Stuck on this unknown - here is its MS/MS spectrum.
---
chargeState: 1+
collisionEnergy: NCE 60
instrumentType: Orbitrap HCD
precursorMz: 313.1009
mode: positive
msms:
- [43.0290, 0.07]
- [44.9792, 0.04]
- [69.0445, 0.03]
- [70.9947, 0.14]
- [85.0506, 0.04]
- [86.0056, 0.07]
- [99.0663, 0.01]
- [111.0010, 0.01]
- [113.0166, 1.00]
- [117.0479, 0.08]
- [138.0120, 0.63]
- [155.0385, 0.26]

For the [M+H]+ case the neutral comes to 313.1009 - 1.0073 = 312.0936 Da.
Searched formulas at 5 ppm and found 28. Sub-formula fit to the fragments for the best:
C9H18ClFN6OS +0.3 ppm, 74%
C8H18FN6O2PS +0.8 ppm, 100%
C10H16N8S2 -1.0 ppm, 100%
C12H17ClN6S +3.9 ppm, 100%
Tied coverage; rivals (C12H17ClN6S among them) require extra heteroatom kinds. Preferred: C10H16N8S2, -1.0 ppm, RDBE 7.
Consistent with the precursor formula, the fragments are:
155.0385 C5H7N4S+, loss of C5H10N4S
138.0120 C5H4N3S+, loss of C5H13N5S
117.0479 C4H9N2S+, loss of C6H8N6S
113.0166 C4H5N2S+, loss of C6H12N6S
86.0056 C3H4NS+, loss of C7H13N7S
85.0506 C2H5N4+, loss of C8H12N4S2
70.9947 C3H3S+, loss of C7H14N8S
44.9792 CHS+, loss of C9H16N8S
43.0290 CH3N2+, loss of C9H14N6S2
Rough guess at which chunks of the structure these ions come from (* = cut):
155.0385 *Cc1csc(N=C(N)N)n1
117.0479 *SCCNC(*)=NC
113.0166 *SCCNC(*)=NC
85.0506 *N=C(N*)NC#N
So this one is Tiotidine, C10H16N8S2, with SMILES CN=C(NC#N)NCCSCc1csc(N=C(N)N)n1.
